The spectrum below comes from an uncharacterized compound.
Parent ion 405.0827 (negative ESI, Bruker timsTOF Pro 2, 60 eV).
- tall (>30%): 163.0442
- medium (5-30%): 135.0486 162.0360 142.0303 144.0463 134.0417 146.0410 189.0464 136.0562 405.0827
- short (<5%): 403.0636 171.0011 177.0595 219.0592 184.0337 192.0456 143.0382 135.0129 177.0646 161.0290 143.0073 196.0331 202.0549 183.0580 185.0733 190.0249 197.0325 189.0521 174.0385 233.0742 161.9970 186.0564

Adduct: [M-H]-
Precursor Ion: C20H16ClF2N2O3-
Fragments: 162.0360 C9H5FNO-, 142.0303 C9H4NO-, 135.0486 C8H6FN-
Formula: C20H17ClF2N2O3
Rdbe: 12
Name: 6-[2-(3-chloro-4-fluorophenyl)morpholine-4-carbonyl]-7-fluoro-1,2,3,4-tetrahydroquinolin-2-one
Smiles: O=C1CCc2cc(C(=O)N3CCOC(c4ccc(F)c(Cl)c4)C3)c(F)cc2N1
